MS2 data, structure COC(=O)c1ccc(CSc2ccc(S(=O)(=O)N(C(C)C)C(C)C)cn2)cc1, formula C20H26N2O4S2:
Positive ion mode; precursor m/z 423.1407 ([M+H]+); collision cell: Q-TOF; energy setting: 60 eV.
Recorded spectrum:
mz,intensity,formula
77.039,4,C6H5+
78.046,2,C6H6+
90.047,4,C7H6+
91.054,7,C7H7+
118.042,6,C8H6O+
121.065,100,C8H9O+
149.060,27,C9H9O2+
CCS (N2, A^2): 199.8
